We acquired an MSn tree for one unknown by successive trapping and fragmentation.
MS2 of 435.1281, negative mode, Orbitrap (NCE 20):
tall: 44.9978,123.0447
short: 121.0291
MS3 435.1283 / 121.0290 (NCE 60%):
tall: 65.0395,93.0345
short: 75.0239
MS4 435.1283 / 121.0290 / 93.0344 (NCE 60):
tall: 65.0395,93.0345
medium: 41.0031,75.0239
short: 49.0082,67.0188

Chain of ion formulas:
C21H23O10-, minus C14H18O8 gives C7H5O2-, minus CO gives C6H5O-
1. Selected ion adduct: [M+HCOO]-
2. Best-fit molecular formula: C20H22O8
3. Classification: Organic oxygen compounds > Organooxygen compounds > Carbohydrates and carbohydrate conjugates
4. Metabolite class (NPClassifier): Shikimates and Phenylpropanoids > Phenolic acids (C6-C1)
5. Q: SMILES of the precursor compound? C1(O)C(O)C(COC(=O)c2ccccc2)OC(Oc2ccccc2CO)C1O
6. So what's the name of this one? Populin
7. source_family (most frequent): Salicaceae
